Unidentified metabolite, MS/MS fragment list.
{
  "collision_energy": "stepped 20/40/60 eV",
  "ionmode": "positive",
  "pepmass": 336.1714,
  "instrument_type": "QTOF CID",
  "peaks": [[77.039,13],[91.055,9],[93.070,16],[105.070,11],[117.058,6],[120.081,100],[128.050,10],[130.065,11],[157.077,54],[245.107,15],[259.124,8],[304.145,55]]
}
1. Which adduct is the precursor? [M+H]+
2. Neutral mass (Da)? 335.1634
3. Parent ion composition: C20H22N3O2+
4. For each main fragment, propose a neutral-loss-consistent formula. 304.145 C19H18N3O+, 157.077 C10H9N2+, 120.081 C8H10N+, 93.070 C7H9+, 77.039 C6H5+
5. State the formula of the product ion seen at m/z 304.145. C19H18N3O+
6. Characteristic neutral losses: CH4O (methanol) to 304.145
7. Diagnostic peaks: 91.055 = benzyl/tropylium, 77.039 = phenyl
8. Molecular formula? C20H21N3O2
9. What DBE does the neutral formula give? 12
10. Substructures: amide, methoxy, benzene ring, pyrazole
11. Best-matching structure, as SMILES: COCc1ccccc1CNC(=O)Cc1cnn(-c2ccccc2)c1
